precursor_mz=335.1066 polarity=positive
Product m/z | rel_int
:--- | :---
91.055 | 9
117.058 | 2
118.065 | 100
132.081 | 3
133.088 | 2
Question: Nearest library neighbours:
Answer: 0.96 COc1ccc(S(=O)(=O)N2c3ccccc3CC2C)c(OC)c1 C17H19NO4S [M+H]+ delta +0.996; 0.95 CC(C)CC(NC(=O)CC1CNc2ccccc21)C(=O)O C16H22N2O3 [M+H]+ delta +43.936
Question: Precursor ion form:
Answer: [M+H]+
Question: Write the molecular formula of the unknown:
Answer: C16H18N2O4S
Question: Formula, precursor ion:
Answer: C16H19N2O4S+
Question: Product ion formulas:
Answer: 118.065 C8H8N+; 91.055 C7H7+
Question: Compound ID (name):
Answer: methyl 1-methyl-4-[(2-methyl-2,3-dihydro-1H-indol-1-yl)sulfonyl]-1H-pyrrole-2-carboxylate
Question: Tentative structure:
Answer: COC(=O)c1cc(S(=O)(=O)N2c3ccccc3CC2C)cn1C
Question: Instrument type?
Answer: Bruker timsTOF Pro 2
Question: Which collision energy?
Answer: 60 eV
Question: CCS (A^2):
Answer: 170.8
